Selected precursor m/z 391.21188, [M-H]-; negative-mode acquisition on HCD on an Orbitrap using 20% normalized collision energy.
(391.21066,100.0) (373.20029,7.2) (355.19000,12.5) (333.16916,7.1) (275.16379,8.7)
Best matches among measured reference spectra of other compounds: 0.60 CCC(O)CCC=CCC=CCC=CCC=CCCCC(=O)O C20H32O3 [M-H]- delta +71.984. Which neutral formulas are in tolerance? C17H33ClN4O4 (+0.3 ppm), C12H30F2N6O6 (-0.8 ppm), C22H32O6 (-1.9 ppm), C13H26F2N10O2 (-4.3 ppm); 28 CHNOPSFCl formulas within 5 ppm. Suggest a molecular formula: C22H32O6. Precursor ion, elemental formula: C22H31O6-. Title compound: Epoxyphomalin C. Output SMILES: C=C1C(O)C(O)C2(CC3C(C)=CCC4C(C)(C(=O)O)CCCC34C)OC2C1O.
